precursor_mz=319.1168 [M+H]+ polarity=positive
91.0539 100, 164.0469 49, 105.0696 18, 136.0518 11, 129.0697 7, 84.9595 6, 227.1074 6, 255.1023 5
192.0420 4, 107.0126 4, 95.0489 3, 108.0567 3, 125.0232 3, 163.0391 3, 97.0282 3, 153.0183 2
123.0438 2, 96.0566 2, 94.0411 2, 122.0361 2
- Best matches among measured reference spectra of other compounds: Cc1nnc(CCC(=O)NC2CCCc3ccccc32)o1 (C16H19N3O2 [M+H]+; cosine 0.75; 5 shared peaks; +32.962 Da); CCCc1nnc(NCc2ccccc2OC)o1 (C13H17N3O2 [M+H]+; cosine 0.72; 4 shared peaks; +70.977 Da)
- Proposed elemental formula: C17H18O6
- Any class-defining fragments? 91.0539 = benzyl/tropylium
- Give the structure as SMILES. O=c1cc(CCc2ccccc2)oc2c1C(O)C(O)C(O)C2O
- Identity: Agarotetrol
- Instrument: Orbitrap ID-X
- Energy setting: 60% (normalized)
